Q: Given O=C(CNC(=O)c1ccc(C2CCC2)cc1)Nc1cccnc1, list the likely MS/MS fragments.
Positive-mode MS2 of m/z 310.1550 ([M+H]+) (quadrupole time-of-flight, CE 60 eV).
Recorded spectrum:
77.0388;27 95.0605;11 102.0467;3 103.0545;82 107.0605;8 131.0497;100 159.0813;4
CCS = 187.1
